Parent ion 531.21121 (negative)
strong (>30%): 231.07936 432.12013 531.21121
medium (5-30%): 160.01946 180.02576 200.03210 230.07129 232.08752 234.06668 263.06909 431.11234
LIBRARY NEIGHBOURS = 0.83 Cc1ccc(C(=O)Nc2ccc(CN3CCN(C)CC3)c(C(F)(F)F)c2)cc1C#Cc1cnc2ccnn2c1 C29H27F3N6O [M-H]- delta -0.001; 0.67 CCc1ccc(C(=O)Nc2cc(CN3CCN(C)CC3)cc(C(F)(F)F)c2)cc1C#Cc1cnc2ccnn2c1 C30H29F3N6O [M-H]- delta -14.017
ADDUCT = [M-H]-
NEUTRAL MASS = 532.2198
FORMULA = C29H27F3N6O
FRAGMENTS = 431.11234 C24H14F3N4O-, 263.06909 C15H10F3O-, 232.08752 C15H10N3-, 230.07129 C15H8N3-
CLASS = Benzene and substituted derivatives / Anilides
SMILES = Cc1ccc(C(=O)Nc2ccc(CN3CCN(C)CC3)c(C(F)(F)F)c2)cc1C#Cc1cnc2cccnn12
NAME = Ponatinib
INSTRUMENT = Orbitrap ID-X
COLLISION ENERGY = stepped or merged NCE 20/45/60
